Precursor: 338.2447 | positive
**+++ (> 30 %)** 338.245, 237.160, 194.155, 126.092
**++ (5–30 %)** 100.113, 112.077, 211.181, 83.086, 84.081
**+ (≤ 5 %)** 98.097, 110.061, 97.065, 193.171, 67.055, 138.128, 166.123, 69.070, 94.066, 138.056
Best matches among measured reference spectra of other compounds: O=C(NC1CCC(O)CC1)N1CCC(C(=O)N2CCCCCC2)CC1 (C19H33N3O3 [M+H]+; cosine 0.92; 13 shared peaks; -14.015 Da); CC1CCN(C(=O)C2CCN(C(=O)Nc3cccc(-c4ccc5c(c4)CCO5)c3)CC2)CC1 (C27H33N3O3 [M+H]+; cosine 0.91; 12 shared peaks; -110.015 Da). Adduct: [M+H]+. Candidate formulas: C15H32FN3O4 (-0.8 ppm), C18H31N3O3 (+2.6 ppm), C13H32ClN7O (+5.2 ppm), C15H35N3O3S (-7.4 ppm), C18H34ClF2N (+7.8 ppm); 16 CHNOPSFCl formulas within 10 ppm. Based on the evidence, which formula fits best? C18H31N3O3. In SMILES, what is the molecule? CC1CCN(C(=O)C2CCN(C(=O)NCC3CCCO3)CC2)CC1. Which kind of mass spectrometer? Bruker timsTOF Pro 2. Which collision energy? 20/40/60 eV combined. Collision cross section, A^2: 182.7.
